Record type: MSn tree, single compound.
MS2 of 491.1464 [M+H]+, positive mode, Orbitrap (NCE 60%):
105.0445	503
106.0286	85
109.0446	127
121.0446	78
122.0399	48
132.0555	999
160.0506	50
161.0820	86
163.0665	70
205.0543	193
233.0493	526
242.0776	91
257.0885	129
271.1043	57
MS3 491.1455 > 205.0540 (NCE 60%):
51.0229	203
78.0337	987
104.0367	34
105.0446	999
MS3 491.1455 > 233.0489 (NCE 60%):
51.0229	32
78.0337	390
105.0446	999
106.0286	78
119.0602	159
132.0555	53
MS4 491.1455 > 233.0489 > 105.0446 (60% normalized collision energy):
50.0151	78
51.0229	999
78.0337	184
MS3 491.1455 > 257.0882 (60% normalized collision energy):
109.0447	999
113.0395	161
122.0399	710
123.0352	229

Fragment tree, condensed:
C25H21F2N6OS+ -(C16H12F2N2O)-> C9H9N4S+
C25H21F2N6OS+ -(C15H12F2N2)-> C10H9N4OS+
C25H21F2N6OS+ -(C10H10N4OS)-> C15H11F2N2+
Formula: C25H20F2N6OS
Smiles: Cn1c(SCC(=O)N2N=C(c3ccc(F)cc3)CC2c2ccc(F)cc2)nnc1-c1ccncc1
